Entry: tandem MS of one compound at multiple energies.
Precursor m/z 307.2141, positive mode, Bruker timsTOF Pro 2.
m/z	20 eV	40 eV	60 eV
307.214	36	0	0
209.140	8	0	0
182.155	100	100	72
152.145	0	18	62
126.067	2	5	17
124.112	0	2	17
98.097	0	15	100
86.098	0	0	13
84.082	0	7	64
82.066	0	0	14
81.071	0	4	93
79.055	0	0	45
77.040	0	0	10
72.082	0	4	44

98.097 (C6H12N+) becomes the base peak at high energy, while 182.155 (C11H20NO+) holds that role at low energy.
Which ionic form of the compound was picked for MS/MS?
[M+H]+
Determine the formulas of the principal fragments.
182.155 C11H20NO+, 152.145 C10H18N+, 126.067 C5H8N3O+, 124.112 C8H14N+, 98.097 C6H12N+, 86.098 C5H12N+, 84.082 C5H10N+, 82.066 C5H8N+
Provide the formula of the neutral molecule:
C16H26N4O2
SMILES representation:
CC1(C)CN(Cc2nnc3n2CCOC3)CC2(CCCC2)O1
